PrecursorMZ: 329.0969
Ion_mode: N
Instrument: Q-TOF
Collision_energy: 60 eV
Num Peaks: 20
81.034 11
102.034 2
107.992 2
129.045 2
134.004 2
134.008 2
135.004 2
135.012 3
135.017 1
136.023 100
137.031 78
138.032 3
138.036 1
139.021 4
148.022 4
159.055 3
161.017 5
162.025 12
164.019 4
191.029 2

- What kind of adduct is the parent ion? [M-H]-
- So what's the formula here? C17H18N2O3S
- Which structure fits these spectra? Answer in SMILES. Cc1ccoc1C(=O)Nc1sc2c(c1C(=O)NC1CC1)CCC2
